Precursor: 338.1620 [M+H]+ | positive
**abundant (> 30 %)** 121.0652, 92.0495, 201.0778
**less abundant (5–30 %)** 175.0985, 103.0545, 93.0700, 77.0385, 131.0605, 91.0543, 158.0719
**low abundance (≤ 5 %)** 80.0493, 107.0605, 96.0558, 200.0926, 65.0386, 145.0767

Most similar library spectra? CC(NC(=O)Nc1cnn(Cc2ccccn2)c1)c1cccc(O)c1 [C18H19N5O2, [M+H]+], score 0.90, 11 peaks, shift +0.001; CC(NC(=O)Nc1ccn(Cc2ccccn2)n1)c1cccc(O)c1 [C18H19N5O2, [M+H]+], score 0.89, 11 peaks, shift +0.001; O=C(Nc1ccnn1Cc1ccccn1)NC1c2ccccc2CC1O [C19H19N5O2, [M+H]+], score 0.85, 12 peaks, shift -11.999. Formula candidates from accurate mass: C9H21FN9O2P (+2.2 ppm), C18H19N5O2 (+2.5 ppm), C15H23N5O2S (-7.5 ppm), C13H17F2N9 (-8.2 ppm); 37 CHNOPSFCl formulas within 10 ppm. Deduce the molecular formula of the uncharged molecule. C18H19N5O2. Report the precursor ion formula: C18H20N5O2+. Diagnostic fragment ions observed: 91.0543 = benzyl/tropylium; 77.0385 = phenyl. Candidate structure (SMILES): O=C(NCCc1ccccc1O)Nc1ccn(Cc2ccccn2)n1. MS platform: Bruker timsTOF Pro 2. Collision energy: 40 eV. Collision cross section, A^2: 179.7.
